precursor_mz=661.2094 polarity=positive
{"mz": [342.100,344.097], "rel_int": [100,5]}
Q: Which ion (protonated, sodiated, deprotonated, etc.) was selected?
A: [2M+Na]+
Q: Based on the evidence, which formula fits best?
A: C14H17N5O2S
Q: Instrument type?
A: Bruker timsTOF Pro 2
Q: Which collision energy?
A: 40 eV
Q: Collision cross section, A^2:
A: 264.5
